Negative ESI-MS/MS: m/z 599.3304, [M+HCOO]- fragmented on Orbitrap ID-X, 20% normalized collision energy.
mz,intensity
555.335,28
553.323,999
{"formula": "C33H44F2N2O3", "precursor_ion": "C34H45F2N2O5-", "fragments": "553.323 C33H43F2N2O3-", "groups": "amide, ketone, nitrile", "smiles": "CC1(C)CCC2(NC(=O)C(C)(F)F)CCC3(C)C(C(=O)C=C4C5(C)C=C(C#N)C(=O)C(C)(C)C5CCC43C)C2C1", "name": "Omaveloxolone"}
